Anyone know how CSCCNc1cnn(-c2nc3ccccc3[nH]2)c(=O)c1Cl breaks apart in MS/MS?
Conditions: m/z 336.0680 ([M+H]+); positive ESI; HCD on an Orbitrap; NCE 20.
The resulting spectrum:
tall [> 30 %]: m/z 336.068
medium [5–30 %]: m/z 75.026
short [≤ 5 %]: m/z 300.091 / 285.068
